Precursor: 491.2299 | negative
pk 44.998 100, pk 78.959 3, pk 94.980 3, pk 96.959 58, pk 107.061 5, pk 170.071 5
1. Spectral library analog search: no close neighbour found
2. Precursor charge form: [M+HCOO]-
3. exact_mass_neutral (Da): 446.2318
4. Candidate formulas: C18H31F5N4O3 (+0.1 ppm), C26H30N4O3 (-0.2 ppm), C20H36Cl2N6O (-2.4 ppm), C18H34F4N4O2S (-4.8 ppm); 67 CHNOPSFCl formulas within 5 ppm
5. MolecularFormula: C26H30N4O3
6. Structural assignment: COc1ccc(CCNC(=O)C2CCN(c3ccc(-c4ccccc4)nn3)CC2)cc1OC
7. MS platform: Orbitrap ID-X
8. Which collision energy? 60% (normalized)
